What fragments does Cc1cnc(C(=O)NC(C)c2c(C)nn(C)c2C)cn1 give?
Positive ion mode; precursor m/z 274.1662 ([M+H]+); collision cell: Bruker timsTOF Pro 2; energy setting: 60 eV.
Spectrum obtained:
strong (>30%): 137.108 [C8H13N2+] 93.045 [C5H5N2+] 121.077 [C7H9N2+] 80.050 [C5H6N+] 122.084 [C7H10N2+] 111.093 [C6H11N2+]
medium (5-30%): 81.058 94.066 [C6H8N+] 107.061 [C6H7N2+] 109.077 [C6H9N2+] 95.061 [C5H7N2+] 77.039
